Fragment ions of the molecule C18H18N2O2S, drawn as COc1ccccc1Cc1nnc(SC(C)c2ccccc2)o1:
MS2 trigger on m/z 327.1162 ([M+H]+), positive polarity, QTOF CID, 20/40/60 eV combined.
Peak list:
'77.039','104'
'79.054','99'
'91.054','214'
'93.070','25'
'103.055','109'
'105.070','999'
'109.065','30'
'114.996','31'
'121.065','413'
'223.055','871'
